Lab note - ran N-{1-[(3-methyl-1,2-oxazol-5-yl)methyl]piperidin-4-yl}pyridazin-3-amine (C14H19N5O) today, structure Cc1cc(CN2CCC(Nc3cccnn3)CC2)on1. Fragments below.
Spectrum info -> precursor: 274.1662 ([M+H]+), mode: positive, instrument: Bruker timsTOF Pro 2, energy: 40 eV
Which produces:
68.0495 128 C4H6N+
82.0654 39 C5H8N+
84.0809 81 C5H10N+
94.0658 41 C6H8N+
96.0447 999 C5H6NO+
96.0813 224 C6H10N+
108.0558 48 C5H6N3+
108.0816 31
109.0768 23 C6H9N2+
110.0967 86
120.0814 25
122.0973 26
125.0715 204 C6H9N2O+
126.0924 46
134.0712 41 C7H8N3+
138.0919 101 C8H12NO+
148.0874 266 C8H10N3+
162.1031 105 C9H12N3+
177.1022 78 C10H13N2O+
179.1186 201 C10H15N2O+
